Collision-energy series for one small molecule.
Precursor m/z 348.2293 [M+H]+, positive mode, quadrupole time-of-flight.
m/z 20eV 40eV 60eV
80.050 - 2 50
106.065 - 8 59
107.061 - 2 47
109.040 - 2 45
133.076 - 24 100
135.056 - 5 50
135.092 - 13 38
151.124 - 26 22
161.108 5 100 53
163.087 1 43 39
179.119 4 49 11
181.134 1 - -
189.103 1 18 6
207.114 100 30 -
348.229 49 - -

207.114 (C11H15N2O2+) is most intense at low collision energy but is overtaken by 133.076 (C8H9N2+) at high collision energy.
Fragments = 207.114 C11H15N2O2+, 189.103 C11H13N2O+, 179.119 C10H15N2O+, 163.087 C9H11N2O+, 161.108 C10H13N2+, 151.124 C9H15N2+, 135.092 C8H11N2+, 135.056 C7H7N2O+
Formula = C19H29N3O3
Smiles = CCn1cc(C(=O)NC2C3CCCC3C2OC)c(C2CCOCC2)n1
